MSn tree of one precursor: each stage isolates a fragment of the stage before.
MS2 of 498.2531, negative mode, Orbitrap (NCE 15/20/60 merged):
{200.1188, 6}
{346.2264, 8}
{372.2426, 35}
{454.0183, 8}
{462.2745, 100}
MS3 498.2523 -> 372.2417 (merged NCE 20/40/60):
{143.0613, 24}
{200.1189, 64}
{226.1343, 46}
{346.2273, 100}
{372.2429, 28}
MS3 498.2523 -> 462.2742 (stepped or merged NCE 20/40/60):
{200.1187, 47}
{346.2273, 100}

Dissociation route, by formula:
C28H37ClN3O3- -(ClH)-> C28H36N3O3-
- Selected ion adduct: [M+Cl]-
- Formula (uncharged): C28H37N3O3
- In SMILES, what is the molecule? CCOCCn1c(C2CCN(CCc3ccc(C(C)(C)C(=O)O)cc3)CC2)nc2ccccc21
- Exam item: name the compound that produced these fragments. Bilastine
